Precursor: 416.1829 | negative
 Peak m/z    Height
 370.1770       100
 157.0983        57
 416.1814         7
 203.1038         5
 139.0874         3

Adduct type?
[M+HCOO]-
Empirical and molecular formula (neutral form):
C20H25N3O4
Major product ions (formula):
370.1770 C20H24N3O4-, 157.0983 C7H13N2O2-, 139.0874 C7H11N2O-
Can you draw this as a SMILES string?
CNC(=O)CC1CN(C(=O)NCc2cc(OC)c3ccccc3c2)CC1O
Instrument:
Bruker timsTOF Pro 2
Collision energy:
20 eV
Collision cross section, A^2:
201.0
